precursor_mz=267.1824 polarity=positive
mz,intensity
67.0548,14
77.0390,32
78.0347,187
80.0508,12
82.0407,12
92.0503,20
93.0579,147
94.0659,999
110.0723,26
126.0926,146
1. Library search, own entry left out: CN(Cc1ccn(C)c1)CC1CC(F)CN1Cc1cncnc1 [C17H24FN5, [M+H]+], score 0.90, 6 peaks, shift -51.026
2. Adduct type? [M+H]+
3. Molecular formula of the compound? C13H22N4O2
4. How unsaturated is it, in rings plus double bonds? 5
5. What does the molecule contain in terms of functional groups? methoxy, tertiary amine, pyrrolidine
6. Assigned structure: COCCN1CC(OC)CC1c1nc(C2CC2)n[nH]1
7. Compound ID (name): 3-cyclopropyl-5-[(2S,4R)-4-methoxy-1-(2-methoxyethyl)pyrrolidin-2-yl]-1H-1,2,4-triazole
8. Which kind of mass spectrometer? Bruker timsTOF Pro 2
9. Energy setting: 60 eV
10. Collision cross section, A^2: 161.4
